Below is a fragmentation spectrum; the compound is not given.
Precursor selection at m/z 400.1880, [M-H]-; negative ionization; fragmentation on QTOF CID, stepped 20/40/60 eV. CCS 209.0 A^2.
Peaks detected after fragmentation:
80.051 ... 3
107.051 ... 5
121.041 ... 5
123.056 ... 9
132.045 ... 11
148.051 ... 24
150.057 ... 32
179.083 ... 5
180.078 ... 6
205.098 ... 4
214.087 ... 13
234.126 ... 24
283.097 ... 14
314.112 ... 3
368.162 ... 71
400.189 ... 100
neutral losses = CH4O (methanol) to 368.162
formula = C21H27N3O5
smiles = COC1(c2nc(C3CCOCC3)no2)CCN(C(=O)c2cc(C)ccc2O)CC1
